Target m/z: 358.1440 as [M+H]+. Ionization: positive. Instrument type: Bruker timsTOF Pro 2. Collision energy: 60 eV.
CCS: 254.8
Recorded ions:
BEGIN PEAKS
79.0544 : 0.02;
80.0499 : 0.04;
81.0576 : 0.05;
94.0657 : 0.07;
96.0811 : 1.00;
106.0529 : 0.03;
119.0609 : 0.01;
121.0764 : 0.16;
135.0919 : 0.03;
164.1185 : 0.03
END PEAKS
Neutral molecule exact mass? 357.1356
Parent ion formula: C18H21ClN5O+
Q: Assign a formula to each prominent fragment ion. 135.0919 C8H11N2+; 121.0764 C7H9N2+; 96.0811 C6H10N+; 94.0657 C6H8N+; 81.0576 C5H7N+; 80.0499 C5H6N+
What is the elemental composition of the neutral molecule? C18H20ClN5O
What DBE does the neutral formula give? 11
Connectivity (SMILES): c1cc(Cl)cc(-c2noc(CCN3CCC(c4ncc[nH]4)CC3)n2)c1
